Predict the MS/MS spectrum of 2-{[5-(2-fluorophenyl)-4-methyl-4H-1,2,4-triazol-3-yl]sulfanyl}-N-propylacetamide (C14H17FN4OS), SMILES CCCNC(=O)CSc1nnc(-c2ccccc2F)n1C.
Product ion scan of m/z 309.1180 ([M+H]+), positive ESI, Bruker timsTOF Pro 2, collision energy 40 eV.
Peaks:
<mz_values>250.0445 249.0603 222.0494 209.0422 208.0341 190.0440 178.0780 177.0462 149.0517 136.0566 132.0481 123.0248 122.0407 121.0455 104.0536 102.0345</mz_values>
<intensity_values>36 6 8 23 12 7 19 21 100 22 6 53 82 21 7 8</intensity_values>
